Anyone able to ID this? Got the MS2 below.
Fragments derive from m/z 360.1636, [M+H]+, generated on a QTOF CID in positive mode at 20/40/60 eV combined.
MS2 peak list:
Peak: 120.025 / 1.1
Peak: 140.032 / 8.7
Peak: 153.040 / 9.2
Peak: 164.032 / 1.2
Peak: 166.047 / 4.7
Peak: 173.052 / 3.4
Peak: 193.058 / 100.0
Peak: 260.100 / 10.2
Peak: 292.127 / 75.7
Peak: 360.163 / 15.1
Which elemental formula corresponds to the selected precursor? C18H20F2N5O+
Anyone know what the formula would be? C18H19F2N5O
Proposed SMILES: COC1CC(c2ncc[nH]2)N(Cc2ccn(-c3c(F)cccc3F)n2)C1
